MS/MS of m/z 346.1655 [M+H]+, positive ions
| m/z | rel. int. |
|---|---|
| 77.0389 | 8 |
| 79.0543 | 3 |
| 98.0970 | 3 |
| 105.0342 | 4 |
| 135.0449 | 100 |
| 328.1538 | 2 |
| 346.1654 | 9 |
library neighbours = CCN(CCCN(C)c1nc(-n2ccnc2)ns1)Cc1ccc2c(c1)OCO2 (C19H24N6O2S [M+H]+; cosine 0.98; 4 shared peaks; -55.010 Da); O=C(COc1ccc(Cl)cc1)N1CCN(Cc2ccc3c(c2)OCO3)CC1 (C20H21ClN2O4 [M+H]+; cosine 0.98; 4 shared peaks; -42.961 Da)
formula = C19H23NO5
fragments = 135.0449 C8H7O2+, 105.0342 C7H5O+, 77.0389 C6H5+
diagnostic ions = 135.0449 = methylenedioxybenzyl or methoxybenzoyl; 77.0389 = phenyl
smiles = O=C(O)C1CC(C(=O)N(Cc2ccc3c(c2)OCO3)C2CCCC2)C1
instrument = Bruker timsTOF Pro 2
collision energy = stepped 20/40/60 eV
ccs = 183.6
